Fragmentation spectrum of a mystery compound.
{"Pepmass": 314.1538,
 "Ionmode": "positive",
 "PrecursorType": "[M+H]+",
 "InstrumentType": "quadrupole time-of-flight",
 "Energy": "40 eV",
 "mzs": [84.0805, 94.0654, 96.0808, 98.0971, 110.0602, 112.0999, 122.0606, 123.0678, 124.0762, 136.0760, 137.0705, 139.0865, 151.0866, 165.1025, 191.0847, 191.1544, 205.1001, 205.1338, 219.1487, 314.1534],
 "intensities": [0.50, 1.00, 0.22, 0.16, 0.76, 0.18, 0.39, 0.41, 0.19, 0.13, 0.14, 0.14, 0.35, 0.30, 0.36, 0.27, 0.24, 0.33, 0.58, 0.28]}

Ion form [M+H]+; neutral M computed as 314.1538 - 1.0073 = 313.1465.
34 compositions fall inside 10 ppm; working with C14H23N3O3S (+1.6 ppm; RDBE 5).
Assign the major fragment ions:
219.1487 C13H19N2O+, loss of CH5NO2S
205.1338 C12H17N2O+, loss of C2H7NO2S
191.0847 C7H15N2O2S+, loss of C7H9NO
151.0866 C8H11N2O+, loss of C6H13NO2S
123.0678 C7H9NO+, loss of C7H15N2O2S
122.0606 C7H8NO+, loss of C7H16N2O2S
110.0602 C6H8NO+, loss of C8H16N2O2S
94.0654 C6H8N+, loss of C8H16N2O3S
84.0805 C5H10N+, loss of C9H14N2O3S; tetrahydropyridinium (piperidine type)
Substructure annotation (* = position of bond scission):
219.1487 *CC1CCCCN1Cc1ccn(C)c(=O)c1
205.1338 *C1CCCCN1Cc1ccn(C)c(=O)c1
191.0847 *N1CCCCC1CNS(C)(=O)=O
151.0866 *CN(*)Cc1ccn(C)c(=O)c1
Structure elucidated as Cn1ccc(CN2CCCCC2CNS(C)(=O)=O)cc1=O; its formula is C14H23N3O3S.
